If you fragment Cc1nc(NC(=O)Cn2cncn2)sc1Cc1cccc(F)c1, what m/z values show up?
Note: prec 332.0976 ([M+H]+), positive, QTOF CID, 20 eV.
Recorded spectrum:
high (>30%)	263.0654 [C13H12FN2OS+]	332.0981 [C15H15FN5OS+]	223.0704 [C11H12FN2S+]
mid (5-30%)	235.0708 [C12H12FN2S+]	265.0625
low (<5%)	110.0352 [C4H4N3O+]	249.0492 [C12H10FN2OS+]	225.0670	260.0649
CCS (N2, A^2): 179.3
